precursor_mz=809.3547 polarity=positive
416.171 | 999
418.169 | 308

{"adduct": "[2M+Na]+", "formula": "C20H28ClN3O3", "instrument": "Bruker timsTOF Pro 2", "collision_energy": "stepped 20/40/60 eV", "ccs": "276.9"}
